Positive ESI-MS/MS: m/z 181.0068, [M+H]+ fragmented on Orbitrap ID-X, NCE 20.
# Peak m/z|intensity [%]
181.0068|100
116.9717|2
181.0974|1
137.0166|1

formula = C7H4N2O2S
precursor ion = C7H5N2O2S+
smiles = O=C(O)c1ccnc2ncsc12
